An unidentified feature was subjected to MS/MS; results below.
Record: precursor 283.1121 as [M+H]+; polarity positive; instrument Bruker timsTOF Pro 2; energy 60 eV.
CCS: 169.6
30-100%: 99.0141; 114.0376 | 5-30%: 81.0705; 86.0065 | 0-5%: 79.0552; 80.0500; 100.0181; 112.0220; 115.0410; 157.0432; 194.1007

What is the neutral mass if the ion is [M+H]+? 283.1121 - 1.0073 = 282.1048 Da.
Formula: C13H18N2O3S, +3.6 ppm, RDBE 6 (one of 31 candidates at 10 ppm).
Explaining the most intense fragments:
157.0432 C6H9N2OS+, loss of C7H10O2
114.0376 C5H8NS+, loss of C8H11NO3
99.0141 C4H5NS+, loss of C9H14NO3
86.0065 C3H4NS+, loss of C10H15NO3
81.0705 C6H9+, loss of C7H10N2O3S
79.0552 C6H7+, loss of C7H12N2O3S
Substructure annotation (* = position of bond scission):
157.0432 *NC(=O)c1cnc(CC)s1
114.0376 *c1cnc(CC)s1
99.0141 *Cc1ncc(*)s1
86.0065 *c1cnc(*)s1
Hit: 1-(2-ethyl-1,3-thiazole-5-amido)cyclohexane-1-carboxylic acid, C13H18N2O3S, c1nc(CC)sc1C(=O)NC1(C(=O)O)CCCCC1
